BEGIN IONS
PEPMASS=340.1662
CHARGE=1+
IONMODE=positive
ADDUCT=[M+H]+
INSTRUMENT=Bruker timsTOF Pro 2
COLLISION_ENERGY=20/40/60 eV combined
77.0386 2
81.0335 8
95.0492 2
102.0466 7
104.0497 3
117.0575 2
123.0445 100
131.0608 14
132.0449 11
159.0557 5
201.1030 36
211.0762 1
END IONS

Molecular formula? C19H21N3O3. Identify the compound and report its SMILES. c1(C(NC(=O)c2cc(C)oc2C)c2noc(CCC)n2)ccccc1. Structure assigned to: 2,5-dimethyl-N-[phenyl(5-propyl-1,2,4-oxadiazol-3-yl)methyl]furan-3-carboxamide.
